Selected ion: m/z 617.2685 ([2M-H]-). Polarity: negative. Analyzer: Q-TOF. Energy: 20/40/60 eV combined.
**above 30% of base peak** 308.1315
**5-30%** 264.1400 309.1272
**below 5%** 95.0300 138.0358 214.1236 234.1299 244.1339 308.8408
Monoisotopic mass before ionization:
309.1376
Best-fit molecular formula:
C16H20FNO4
Major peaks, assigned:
264.1400 C15H19FNO2-; 244.1339 C15H18NO2-; 214.1236 C14H16NO-; 138.0358 C7H5FNO-; 95.0300 C6H4F-
Compound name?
3-fluoro-4-[3-(hydroxymethyl)-3-propylpyrrolidine-1-carbonyl]benzoic acid
Elucidated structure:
CCCC1(CO)CCN(C(=O)c2ccc(C(=O)O)cc2F)C1
